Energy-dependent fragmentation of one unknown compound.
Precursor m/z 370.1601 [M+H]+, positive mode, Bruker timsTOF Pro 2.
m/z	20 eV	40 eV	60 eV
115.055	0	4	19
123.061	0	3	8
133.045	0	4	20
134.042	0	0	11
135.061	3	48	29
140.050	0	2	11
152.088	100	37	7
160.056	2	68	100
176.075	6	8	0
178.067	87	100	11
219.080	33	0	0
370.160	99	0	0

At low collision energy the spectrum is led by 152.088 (C9H11FN+); at high energy, 160.056 (C10H7FN+) takes over.
FRAGMENTS	178.067 C10H9FNO+; 160.056 C10H7FN+; 152.088 C9H11FN+; 135.061 C9H8F+; 133.045 C9H6F+
FORMULA	C17H24FN3O3S
SMILES	CS(=O)(=O)N1CCC(CNC(=O)N2CCc3cc(F)ccc3C2)CC1
NAME	6-fluoro-N-[(1-methanesulfonylpiperidin-4-yl)methyl]-1,2,3,4-tetrahydroisoquinoline-2-carboxamide
